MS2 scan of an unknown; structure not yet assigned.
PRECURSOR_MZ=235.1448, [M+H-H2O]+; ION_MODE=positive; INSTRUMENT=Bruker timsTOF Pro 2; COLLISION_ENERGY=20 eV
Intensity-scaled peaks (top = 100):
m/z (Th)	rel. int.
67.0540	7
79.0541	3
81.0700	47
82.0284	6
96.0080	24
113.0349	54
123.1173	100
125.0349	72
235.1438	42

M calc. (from [M+H-H2O]+): 235.1448 + 17.0033 = 252.1481 Da
10 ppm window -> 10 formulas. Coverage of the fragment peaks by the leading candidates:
C10H21FN2O4 -1.8 ppm, 47%
C13H20N2O3 +2.8 ppm, 96%
C11H25O4P -3.8 ppm, 47%
C8H21ClN6O +6.2 ppm, 15%
C7H21N6O2P +6.9 ppm, 16%
The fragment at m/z 96.0080 argues against C11H25O4P, since only C13H20N2O3 gives a fit, namely C4H2NO2+.
Top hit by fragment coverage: C13H20N2O3 [+2.8 ppm, RDBE 5]
Consistent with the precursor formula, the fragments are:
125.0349 C5H5N2O2+, loss of C8H14
123.1173 C9H15+, loss of C4H4N2O2
113.0349 C4H5N2O2+, loss of C9H14
96.0080 C4H2NO2+, loss of C9H17N
82.0284 C4H4NO+, loss of C9H15NO
81.0700 C6H9+, loss of C7H10N2O2
67.0540 C5H7+, loss of C8H12N2O2
So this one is N-(2-cyclohexyl-2-hydroxypropyl)-1,2-oxazole-3-carboxamide, C13H20N2O3, with SMILES CC(O)(CNC(=O)c1ccon1)C1CCCCC1.
